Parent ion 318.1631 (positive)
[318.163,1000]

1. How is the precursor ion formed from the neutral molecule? [M+H]+
2. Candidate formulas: C17H23N3OS (-1.1 ppm), C11H22F3N3O4 (-1.3 ppm), C12H26F2NO4P (-2.9 ppm); 15 CHNOPSFCl formulas within 5 ppm
3. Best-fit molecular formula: C17H23N3OS
4. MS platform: Orbitrap ID-X
5. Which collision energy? NCE 20%
